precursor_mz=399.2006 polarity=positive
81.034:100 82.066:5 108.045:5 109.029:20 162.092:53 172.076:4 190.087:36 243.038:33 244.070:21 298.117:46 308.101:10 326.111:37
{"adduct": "[M+H]+", "candidate_formulas": "C19H25F3N4O2 (+0.9 ppm), C20H30O8 (-1.9 ppm), C13H30N6O6S (-3.6 ppm), C16H32ClFN4O2S (+3.7 ppm); 87 CHNOPSFCl formulas within 10 ppm", "formula": "C19H25F3N4O2", "fragments": "326.111 C15H15F3N3O2+; 308.101 C15H13F3N3O+; 298.117 C14H15F3N3O+; 244.070 C10H9F3N3O+; 190.087 C11H12NO2+; 162.092 C10H12NO+; 109.029 C6H5O2+; 108.045 C6H6NO+", "smiles": "CCN(CC)Cc1ccc(C(=O)N2CCCC(n3ccc(C(F)(F)F)n3)C2)o1", "name": "diethyl[(5-{3-[3-(trifluoromethyl)-1H-pyrazol-1-yl]piperidine-1-carbonyl}furan-2-yl)methyl]amine", "instrument": "Bruker timsTOF Pro 2", "collision_energy": "40 eV", "ccs": "183.2"}
